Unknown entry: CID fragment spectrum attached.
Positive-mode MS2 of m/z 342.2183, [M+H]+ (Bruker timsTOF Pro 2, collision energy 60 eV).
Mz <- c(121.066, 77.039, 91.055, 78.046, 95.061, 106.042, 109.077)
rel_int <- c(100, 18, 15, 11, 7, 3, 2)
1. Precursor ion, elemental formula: C20H28N3O2+
2. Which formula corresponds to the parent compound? C20H27N3O2
3. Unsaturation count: 9
4. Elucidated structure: COc1ccc(CN(C(=O)CCc2cnn(C)c2)C(C)C2CC2)cc1
